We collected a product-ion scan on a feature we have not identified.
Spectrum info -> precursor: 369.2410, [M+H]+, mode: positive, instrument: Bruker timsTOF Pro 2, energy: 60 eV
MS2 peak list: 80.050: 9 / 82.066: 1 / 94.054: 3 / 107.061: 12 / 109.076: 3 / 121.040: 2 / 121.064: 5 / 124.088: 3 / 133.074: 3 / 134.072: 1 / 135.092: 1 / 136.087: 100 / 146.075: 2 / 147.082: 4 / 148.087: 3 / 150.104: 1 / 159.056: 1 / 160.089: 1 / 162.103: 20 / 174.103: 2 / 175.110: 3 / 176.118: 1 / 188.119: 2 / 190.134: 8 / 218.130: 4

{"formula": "C20H28N6O", "groups": "amide, aniline nitrogen, pyridine, piperidine, pyrimidine", "smiles": "C1CC(Nc2ccc(C(=O)NCCC)cn2)CCN1c1cc(CC)ncn1", "name": "6-{[1-(6-ethylpyrimidin-4-yl)piperidin-4-yl]amino}-N-propylpyridine-3-carboxamide"}
